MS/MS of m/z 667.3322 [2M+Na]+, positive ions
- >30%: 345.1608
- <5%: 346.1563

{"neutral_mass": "322.1715", "formula": "C17H26N2O2S", "precursor_ion": "C34H52N4NaO4S2+", "fragments": "345.1608 C17H26N2NaO2S+", "instrument": "Bruker timsTOF Pro 2", "collision_energy": "stepped 20/40/60 eV", "ccs": "250.7"}
